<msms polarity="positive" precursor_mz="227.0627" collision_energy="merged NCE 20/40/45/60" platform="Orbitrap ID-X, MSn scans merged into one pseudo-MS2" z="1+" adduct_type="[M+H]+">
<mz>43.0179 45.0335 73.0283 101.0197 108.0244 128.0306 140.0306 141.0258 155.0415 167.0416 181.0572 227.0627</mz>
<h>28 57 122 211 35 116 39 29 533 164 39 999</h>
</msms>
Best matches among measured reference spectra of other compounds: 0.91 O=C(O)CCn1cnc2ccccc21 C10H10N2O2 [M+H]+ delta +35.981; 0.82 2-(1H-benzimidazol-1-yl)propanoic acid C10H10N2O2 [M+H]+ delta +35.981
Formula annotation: C10H8F2N2O2
Major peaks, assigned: 181.0572 C9H7F2N2+; 167.0416 C8H5F2N2+; 155.0415 C7H5F2N2+; 73.0283 C3H5O2+; 45.0335 C2H5O+
Output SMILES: Fc1cc2c(cc1F)ncn2CCC(=O)O
